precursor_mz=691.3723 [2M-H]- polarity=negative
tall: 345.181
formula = C19H26N2O4
instrument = Bruker timsTOF Pro 2
collision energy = 20 eV
ccs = 262.3
